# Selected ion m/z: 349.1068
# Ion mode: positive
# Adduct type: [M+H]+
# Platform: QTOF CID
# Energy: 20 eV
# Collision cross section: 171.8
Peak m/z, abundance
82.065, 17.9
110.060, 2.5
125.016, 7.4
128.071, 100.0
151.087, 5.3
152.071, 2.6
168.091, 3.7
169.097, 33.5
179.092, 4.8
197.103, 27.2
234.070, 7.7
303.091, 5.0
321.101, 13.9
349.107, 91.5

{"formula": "C16H17ClN4O3", "smiles": "O=C(Cc1ccc(Cl)cc1)NC1CC(C(=O)O)CC1n1ccnn1"}
